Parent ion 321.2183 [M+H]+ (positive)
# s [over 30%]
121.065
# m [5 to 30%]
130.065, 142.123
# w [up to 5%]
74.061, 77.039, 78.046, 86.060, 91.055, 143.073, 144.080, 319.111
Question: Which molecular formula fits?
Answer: C18H28N2O3
Question: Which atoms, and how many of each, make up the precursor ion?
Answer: C18H29N2O3+
Question: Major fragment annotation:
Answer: 142.123 C8H16NO+; 130.065 C9H8N+; 121.065 C8H9O+
Question: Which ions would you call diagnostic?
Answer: 121.065 = methoxybenzyl; 91.055 = benzyl/tropylium; 77.039 = phenyl
Question: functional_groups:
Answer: amide; methoxy; tertiary amine; benzene ring; morpholine
Question: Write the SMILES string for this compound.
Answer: CCC1(C)COCCN1CC(=O)N(C)Cc1ccc(OC)cc1
Question: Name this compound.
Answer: 2-(3-ethyl-3-methylmorpholin-4-yl)-N-[(4-methoxyphenyl)methyl]-N-methylacetamide
Question: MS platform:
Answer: Bruker timsTOF Pro 2
Question: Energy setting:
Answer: 40 eV
Question: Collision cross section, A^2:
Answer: 176.5
